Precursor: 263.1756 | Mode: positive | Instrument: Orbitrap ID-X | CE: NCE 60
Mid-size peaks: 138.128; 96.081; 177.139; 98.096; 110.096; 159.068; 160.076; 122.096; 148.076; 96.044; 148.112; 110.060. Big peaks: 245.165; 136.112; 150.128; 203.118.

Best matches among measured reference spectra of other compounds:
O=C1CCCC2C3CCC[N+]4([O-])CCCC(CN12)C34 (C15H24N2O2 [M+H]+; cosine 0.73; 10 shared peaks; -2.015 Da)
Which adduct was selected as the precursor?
[M+H]+
Formula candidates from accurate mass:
C15H22N2O2 (+0.7 ppm), C8H22N8S (-1.9 ppm), C12H23FN2O3 (-3.6 ppm), C10H23ClN6 (+4.0 ppm)
Which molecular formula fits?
C15H22N2O2
Class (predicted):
Alkaloids and derivatives > Lupin alkaloids > Matrine alkaloids
Where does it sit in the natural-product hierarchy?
Alkaloids; Lysine alkaloids; Quinolizidine alkaloids
Common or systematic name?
Oxysophocarpine
Structure, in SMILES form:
O=C1C=CCC2C3CCC[N+]4([O-])CCCC(CN12)C34
From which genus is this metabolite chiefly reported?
Sophora
